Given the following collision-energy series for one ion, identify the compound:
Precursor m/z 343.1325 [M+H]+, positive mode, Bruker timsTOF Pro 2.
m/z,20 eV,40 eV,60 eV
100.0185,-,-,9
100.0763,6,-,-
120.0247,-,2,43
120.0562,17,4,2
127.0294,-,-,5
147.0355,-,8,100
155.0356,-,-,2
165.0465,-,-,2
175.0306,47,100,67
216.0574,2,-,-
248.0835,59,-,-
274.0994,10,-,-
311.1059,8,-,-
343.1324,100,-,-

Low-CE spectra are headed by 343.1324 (C16H16FN6O2+); high-CE spectra are headed by 147.0355 (C8H4FN2+).
FORMULA	C16H15FN6O2
NAME	6-fluoro-7-[(2S,4R)-4-methoxy-2-(1H-1,2,4-triazol-5-yl)pyrrolidine-1-carbonyl]quinoxaline
SMILES	COC1CC(c2ncn[nH]2)N(C(=O)c2cc3nccnc3cc2F)C1
